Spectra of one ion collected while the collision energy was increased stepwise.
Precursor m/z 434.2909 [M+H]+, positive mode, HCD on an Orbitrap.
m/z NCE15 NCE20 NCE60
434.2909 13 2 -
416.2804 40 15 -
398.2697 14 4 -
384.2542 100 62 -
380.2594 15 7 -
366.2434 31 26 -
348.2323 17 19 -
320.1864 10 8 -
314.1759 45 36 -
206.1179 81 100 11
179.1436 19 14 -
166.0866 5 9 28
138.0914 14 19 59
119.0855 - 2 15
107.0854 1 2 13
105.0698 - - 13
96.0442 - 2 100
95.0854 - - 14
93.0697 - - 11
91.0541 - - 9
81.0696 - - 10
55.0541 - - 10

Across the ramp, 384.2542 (C24H34NO3+) is the base peak at the low end and 96.0442 (C5H6NO+) at the high end.
- Exercise: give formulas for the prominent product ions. 416.2804 C25H38NO4+, 398.2697 C25H36NO3+, 384.2542 C24H34NO3+, 380.2594 C25H34NO2+, 366.2434 C24H32NO2+, 348.2323 C24H30NO+, 320.1864 C18H26NO4+, 314.1759 C19H24NO3+
- Suggest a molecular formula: C25H39NO5
- What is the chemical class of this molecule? Aspochalasins
- Assigned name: Flavichalasine F
- Translate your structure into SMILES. COC1CC(=O)C23C(=O)NC(CC(C)C)C2C(C)C(C)=CC3C=C(C)CCC(O)C1O
